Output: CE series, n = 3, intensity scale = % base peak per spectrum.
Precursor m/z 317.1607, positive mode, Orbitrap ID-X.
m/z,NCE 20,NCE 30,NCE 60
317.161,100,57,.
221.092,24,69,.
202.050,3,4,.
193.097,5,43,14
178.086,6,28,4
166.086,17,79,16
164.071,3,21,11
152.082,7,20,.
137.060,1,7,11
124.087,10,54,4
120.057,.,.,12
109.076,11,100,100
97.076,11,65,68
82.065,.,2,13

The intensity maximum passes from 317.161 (C16H21N4O3+) at low energy to 109.076 (C6H9N2+) at high energy.
What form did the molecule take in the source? [M+H]+. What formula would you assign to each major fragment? 221.092 C11H13N2O3+; 193.097 C10H13N2O2+; 166.086 C9H12NO2+; 164.071 C9H10NO2+; 152.082 C7H10N3O+; 137.060 C8H9O2+; 124.087 C6H10N3+; 120.057 C8H8O+. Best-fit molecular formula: C16H20N4O3. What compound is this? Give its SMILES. COc1ccc(C=NNC(=O)Cn2nc(C)cc2C)c(OC)c1.
